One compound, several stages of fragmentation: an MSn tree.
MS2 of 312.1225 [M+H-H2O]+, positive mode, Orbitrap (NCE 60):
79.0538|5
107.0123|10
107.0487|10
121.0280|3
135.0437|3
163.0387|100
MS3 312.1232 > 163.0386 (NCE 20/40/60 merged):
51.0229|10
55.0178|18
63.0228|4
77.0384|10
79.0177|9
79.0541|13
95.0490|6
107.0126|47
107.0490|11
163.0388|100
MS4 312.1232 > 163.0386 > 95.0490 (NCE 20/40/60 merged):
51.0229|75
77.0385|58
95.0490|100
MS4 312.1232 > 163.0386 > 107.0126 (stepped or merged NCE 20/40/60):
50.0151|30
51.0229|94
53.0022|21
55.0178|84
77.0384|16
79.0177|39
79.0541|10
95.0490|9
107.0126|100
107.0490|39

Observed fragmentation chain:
C18H18NO4+ -(C9H11NO)-> C9H7O3+ -(C3O2)-> C6H7O+
C18H18NO4+ -(C9H11NO)-> C9H7O3+ -(C3H4O)-> C6H3O2+
1. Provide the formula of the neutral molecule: C18H19NO5
2. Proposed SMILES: O=C(NCC1(O)CCCc2occc21)c1cccc2c1OCCO2
